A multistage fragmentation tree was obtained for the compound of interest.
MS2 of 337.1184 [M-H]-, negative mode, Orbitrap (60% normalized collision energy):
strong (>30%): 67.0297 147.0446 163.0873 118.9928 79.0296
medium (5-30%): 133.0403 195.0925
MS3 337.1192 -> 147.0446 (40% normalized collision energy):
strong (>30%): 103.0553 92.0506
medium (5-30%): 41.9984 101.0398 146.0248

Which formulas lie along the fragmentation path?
C19H17N2O4- -(C10H10N2O2)-> C9H7O2-
Elemental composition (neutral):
C19H18N2O4
SMILES:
CCC(=O)Nc1ccc(NC(=O)CC2OC(=O)c3ccccc32)cc1
